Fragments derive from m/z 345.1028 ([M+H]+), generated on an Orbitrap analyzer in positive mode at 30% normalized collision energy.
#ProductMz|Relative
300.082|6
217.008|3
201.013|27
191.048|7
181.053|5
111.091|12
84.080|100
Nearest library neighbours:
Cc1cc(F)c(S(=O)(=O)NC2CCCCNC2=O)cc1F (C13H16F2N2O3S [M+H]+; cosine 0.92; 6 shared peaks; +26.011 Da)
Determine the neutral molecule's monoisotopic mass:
344.0961
Write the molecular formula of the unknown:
C15H21ClN2O3S
Precursor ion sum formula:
C15H22ClN2O3S+
Propose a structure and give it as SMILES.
CC(C)c1ccc(Cl)c(S(=O)(=O)NC2CCCCNC2=O)c1
